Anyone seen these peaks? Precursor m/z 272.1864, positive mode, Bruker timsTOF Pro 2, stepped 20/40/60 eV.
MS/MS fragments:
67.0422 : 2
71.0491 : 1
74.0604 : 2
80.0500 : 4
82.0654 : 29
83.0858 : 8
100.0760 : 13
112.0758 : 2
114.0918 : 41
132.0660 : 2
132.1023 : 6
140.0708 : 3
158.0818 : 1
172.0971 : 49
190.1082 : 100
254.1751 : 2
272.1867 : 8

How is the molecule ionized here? [M+H]+. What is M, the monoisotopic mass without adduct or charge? 271.1784. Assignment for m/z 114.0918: C6H12NO+. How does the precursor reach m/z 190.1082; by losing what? C6H10. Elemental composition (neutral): C14H25NO4. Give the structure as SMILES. O=C(COC1CCCCC1)N1CC(OC)CC1CO.
